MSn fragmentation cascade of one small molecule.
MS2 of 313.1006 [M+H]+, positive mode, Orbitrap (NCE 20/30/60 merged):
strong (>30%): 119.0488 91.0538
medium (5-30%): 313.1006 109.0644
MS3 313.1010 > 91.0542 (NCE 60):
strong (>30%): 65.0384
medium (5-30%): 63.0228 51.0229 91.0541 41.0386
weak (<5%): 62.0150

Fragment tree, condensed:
C17H17N2O2S+ -(C10H10N2O2S)-> C7H7+
Formula	C17H16N2O2S
Smiles	c1cccc(C)c1C(=O)Nc1nc2ccc(OCC)cc2s1
Name	N-(6-ethoxy-1,3-benzothiazol-2-yl)-2-methylbenzamide
